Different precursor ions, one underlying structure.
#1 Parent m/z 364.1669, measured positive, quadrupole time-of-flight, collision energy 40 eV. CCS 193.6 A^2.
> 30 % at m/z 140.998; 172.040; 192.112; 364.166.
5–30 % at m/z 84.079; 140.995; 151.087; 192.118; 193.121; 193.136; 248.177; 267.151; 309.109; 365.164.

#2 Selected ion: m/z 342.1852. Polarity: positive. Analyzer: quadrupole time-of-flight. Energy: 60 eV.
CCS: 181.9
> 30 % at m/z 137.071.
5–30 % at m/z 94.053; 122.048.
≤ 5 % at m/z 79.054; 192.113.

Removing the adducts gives 341.1777 from 364.1669 as [M+Na]+, 341.1779 from 342.1852 as [M+H]+.
- Provide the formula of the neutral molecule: C16H27N3O3S
- What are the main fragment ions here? from the [M+H]+ precursor, 137.071 C7H9N2O+
- What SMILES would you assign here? CC(C)c1cc(C(=O)N(C)C2CCS(=O)(=O)C2)nn1C(C)(C)C
